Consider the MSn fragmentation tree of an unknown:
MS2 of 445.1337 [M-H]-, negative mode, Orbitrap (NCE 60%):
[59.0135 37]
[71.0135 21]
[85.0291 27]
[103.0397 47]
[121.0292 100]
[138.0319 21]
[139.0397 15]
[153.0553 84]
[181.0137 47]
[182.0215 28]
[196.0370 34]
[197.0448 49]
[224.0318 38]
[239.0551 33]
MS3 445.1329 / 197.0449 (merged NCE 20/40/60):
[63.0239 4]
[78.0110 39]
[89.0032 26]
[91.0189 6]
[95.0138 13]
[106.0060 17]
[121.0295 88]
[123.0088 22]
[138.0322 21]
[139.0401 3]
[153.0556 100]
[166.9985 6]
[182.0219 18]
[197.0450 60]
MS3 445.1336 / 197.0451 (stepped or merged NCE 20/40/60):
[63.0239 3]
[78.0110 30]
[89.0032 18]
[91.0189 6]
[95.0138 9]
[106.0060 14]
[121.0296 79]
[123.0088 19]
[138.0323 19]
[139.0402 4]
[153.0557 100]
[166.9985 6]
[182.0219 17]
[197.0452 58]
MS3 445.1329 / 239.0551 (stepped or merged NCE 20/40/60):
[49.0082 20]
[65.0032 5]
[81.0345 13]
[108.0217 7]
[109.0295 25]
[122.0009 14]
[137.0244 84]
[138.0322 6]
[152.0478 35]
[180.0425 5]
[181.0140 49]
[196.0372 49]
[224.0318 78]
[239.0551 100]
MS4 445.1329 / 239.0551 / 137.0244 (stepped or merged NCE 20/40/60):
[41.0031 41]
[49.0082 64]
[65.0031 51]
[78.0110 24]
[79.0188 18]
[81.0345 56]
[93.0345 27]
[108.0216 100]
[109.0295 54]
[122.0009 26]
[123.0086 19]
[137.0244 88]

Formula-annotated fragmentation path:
C19H25O12-, minus C10H16O7 gives C9H9O5-
C19H25O12-, minus C10H16O7 gives C9H9O5-
C19H25O12-, minus C8H14O6 gives C11H11O6-, minus C4H6O3 gives C7H5O3-
1. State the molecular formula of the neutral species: C19H26O12
2. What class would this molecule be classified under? Hydrolyzable tannins
3. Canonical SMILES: COc1cc(C(=O)OCC2OC(OC(C)(C)C(=O)O)C(O)C(O)C2O)cc(OC)c1O
